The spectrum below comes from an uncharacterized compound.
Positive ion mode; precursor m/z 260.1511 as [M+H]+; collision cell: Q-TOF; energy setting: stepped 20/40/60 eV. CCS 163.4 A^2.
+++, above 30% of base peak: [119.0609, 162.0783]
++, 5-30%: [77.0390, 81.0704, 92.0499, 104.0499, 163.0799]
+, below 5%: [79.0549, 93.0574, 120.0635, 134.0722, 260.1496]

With [M+H]+ as the ion type, we get M = 260.1511 - 1.0073 = 259.1438.
The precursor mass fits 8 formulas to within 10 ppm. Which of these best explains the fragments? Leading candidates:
C13H17N5O +2.0 ppm, 94%
C11H22N3O2P -4.4 ppm, 63%
C12H22ClN3O -5.1 ppm, 49%
C12H21NO5 +7.1 ppm, 49%
Result: C13H17N5O explains the most MS/MS signal at +2.0 ppm, RDBE 8.
Assign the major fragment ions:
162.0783 C7H8N5+, loss of C6H10O
81.0704 C6H9+, loss of C7H9N5O
79.0549 C6H7+, loss of C7H11N5O
77.0390 C6H5+, loss of C7H13N5O; phenyl
Substructures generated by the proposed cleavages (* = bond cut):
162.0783 *Nc1nnnn1-c1ccccc1
81.0704 *C1CCC(*)CC1
79.0549 *c1ccccc1
77.0390 *c1ccccc1
Identified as OC1CCC(Nc2nnnn2-c2ccccc2)CC1 (molecular formula C13H17N5O).
